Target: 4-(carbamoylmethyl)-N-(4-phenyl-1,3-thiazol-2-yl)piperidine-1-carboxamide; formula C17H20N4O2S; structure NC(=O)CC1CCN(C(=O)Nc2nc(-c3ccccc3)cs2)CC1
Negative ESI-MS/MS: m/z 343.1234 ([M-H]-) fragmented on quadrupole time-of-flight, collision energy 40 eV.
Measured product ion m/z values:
209.104 19
175.034 4
141.102 100 C7H13N2O-
141.066 2 C6H9N2O2-
133.010 5
Collision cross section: 256.7
